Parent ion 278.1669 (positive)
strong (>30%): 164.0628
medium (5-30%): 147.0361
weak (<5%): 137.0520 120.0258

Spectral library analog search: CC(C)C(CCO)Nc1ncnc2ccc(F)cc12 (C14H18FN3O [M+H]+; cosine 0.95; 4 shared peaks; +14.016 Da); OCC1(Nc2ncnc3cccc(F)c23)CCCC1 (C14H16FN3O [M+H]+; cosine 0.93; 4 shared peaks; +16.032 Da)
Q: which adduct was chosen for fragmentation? [M+H]+
Give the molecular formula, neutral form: C15H20FN3O
Substructures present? alcohol, benzene ring, pyrimidine, aryl fluoride
Compound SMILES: c12cc(F)ccc1ncnc2NC(CC)CC(C)CO
MS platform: Bruker timsTOF Pro 2
Collision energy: 40 eV
Collision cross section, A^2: 164.1
